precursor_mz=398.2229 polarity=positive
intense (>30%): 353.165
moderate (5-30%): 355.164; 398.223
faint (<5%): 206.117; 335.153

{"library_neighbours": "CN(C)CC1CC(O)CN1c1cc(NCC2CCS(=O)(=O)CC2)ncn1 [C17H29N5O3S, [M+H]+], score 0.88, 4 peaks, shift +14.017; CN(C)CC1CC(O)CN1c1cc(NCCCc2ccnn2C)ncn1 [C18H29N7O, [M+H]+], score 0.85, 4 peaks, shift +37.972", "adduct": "[M+H]+", "formula": "C18H31N5O3S", "fragments": "353.165 C16H25N4O3S+", "groups": "sulfone, alcohol, tertiary amine, pyrrolidine, pyrimidine", "smiles": "CN(C)CC1CC(O)CN1c1cc(NCC2(C)CCS(=O)(=O)CC2)ncn1", "instrument": "Bruker timsTOF Pro 2", "collision_energy": "40 eV", "ccs": "201.6"}
